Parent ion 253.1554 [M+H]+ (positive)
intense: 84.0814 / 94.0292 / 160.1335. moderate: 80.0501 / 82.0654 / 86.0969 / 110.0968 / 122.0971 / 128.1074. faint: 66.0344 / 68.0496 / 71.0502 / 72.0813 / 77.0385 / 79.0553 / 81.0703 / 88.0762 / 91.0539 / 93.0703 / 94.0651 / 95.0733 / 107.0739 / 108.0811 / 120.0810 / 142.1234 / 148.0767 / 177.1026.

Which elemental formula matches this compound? C13H20N2O3. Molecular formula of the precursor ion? C13H21N2O3+. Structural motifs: amide, methoxy, morpholine. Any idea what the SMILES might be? COCC1CN(C(=O)c2ccc[nH]2)CC(C)(C)O1. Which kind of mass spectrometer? Bruker timsTOF Pro 2. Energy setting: 40 eV.
